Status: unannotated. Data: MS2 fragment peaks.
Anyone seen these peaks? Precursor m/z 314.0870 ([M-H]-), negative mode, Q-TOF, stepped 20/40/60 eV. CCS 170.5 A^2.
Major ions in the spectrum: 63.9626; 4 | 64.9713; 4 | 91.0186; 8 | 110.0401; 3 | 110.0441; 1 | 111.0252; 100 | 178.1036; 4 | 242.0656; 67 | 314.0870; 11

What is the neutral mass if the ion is [M-H]-? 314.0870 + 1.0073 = 315.0943 Da.
We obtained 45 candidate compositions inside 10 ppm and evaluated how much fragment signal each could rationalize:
C14H18FNO4S +0.7 ppm, 100%
C8H19FN5O3PS +4.0 ppm, 100%
C11H18N5O2PS +7.6 ppm, 99%
Equal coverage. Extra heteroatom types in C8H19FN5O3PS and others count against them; C14H18FNO4S stands (+0.7 ppm, RDBE 6).
Proposed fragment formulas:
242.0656 C11H13FNO2S-, loss of C3H4O2
178.1036 C11H13FN-, loss of C3H4O4S
111.0252 C6H4FO-, loss of C8H13NO3S
91.0186 C6H3O-, loss of C8H14FNO3S
64.9713 HO2S-, loss of C14H16FNO2
63.9626 O2S-, loss of C14H17FNO2
Bond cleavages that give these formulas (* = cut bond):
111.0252 *Oc1cccc(F)c1
91.0186 *Oc1cccc(*)c1
Identification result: N-[(1,1-dioxo-1lambda6-thiolan-3-yl)methyl]-2-(3-fluorophenoxy)propanamide (C14H18FNO4S) with SMILES CC(Oc1cccc(F)c1)C(=O)NCC1CCS(=O)(=O)C1.
